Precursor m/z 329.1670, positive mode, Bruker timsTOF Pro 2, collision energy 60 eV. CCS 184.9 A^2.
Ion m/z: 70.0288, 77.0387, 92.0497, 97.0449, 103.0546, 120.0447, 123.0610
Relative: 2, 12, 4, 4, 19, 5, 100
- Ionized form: [M+H]+
- Monoisotopic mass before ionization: 328.1587
- What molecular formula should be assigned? C19H21FN2O2
- Which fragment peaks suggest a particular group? 77.0387 = phenyl
- Resolved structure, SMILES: c1(C)ccc(F)cc1CNc1ccc(C(=O)N2CCOCC2)cc1
